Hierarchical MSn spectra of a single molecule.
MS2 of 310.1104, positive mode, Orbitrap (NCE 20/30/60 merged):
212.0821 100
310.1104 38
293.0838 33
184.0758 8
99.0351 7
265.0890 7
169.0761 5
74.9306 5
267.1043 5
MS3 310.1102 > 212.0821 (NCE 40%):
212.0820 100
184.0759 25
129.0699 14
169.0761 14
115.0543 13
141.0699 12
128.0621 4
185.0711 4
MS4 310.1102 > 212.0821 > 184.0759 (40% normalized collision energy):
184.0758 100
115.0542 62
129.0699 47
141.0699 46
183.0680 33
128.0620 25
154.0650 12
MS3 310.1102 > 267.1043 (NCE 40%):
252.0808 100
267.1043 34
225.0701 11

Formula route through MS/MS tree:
C16H13FN5O+ -(C4H3FN2)-> C12H10N3O+ -(N2)-> C12H10NO+
C16H13FN5O+ -(CHNO)-> C15H12FN4+
adduct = [M+H]+
formula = C16H12FN5O
smiles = CC1(c2ncncc2F)NC(=O)c2cc(-c3cn[nH]c3)ccc21
